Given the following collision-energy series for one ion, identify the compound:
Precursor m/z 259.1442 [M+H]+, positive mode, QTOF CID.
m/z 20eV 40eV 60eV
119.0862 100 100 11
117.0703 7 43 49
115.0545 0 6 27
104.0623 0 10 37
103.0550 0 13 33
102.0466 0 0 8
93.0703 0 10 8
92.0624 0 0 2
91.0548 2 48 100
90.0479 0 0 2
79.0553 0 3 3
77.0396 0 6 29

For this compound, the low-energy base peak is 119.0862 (C9H11+) and the high-energy base peak is 91.0548 (C7H7+).
{"fragments": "119.0862 C9H11+; 117.0703 C9H9+; 115.0545 C9H7+; 104.0623 C8H8+; 103.0550 C8H7+; 91.0548 C7H7+; 77.0396 C6H5+", "formula": "C15H18N2O2", "smiles": "CCc1ccccc1CNC(=O)c1nc(C)oc1C", "name": "N-[(2-ethylphenyl)methyl]-2,5-dimethyl-1,3-oxazole-4-carboxamide"}
